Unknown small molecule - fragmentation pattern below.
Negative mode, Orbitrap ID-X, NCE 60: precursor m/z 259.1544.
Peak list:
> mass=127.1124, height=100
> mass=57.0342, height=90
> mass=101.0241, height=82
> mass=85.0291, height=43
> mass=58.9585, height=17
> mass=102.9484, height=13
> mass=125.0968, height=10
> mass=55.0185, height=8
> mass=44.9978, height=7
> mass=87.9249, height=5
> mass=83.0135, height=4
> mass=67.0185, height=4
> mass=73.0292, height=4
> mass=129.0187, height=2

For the [M-H]- case the neutral comes to 259.1544 + 1.0073 = 260.1617 Da.
My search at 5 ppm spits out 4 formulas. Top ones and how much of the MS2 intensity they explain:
C7H17FN10 -1.9 ppm, 0%
C14H25FOS +2.5 ppm, 54%
C13H24O5 -2.7 ppm, 91%
C9H20F4N4 -2.8 ppm, 0%
C14H25FOS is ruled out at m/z 101.0241, a fragment that C13H24O5 explains as C4H5O3-.
Consensus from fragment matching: C13H24O5 (-2.7 ppm error, RDBE 2).
Peak-by-peak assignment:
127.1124 C8H15O-, loss of C5H8O4
125.0968 C8H13O-, loss of C5H10O4
101.0241 C4H5O3-, loss of C9H18O2
85.0291 C4H5O2-, loss of C9H18O3
57.0342 C3H5O-, loss of C10H18O4
Explained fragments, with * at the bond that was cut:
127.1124 *OCCCCCCCC
101.0241 *C(O)CCC(=O)O
Assigned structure CCCCCCCCOC(=O)C(O)CCC(=O)O; molecular formula C13H24O5.
